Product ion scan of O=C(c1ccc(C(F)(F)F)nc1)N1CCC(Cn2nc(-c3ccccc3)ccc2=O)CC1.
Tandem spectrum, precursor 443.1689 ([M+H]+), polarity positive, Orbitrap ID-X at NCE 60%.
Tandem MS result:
(81.0695 9)
(96.0804 5)
(98.0960 12)
(130.0646 2)
(146.0209 3)
(164.0315 16)
(173.0708 23)
(174.0159 100)
(185.0707 5)
(220.0792 7)
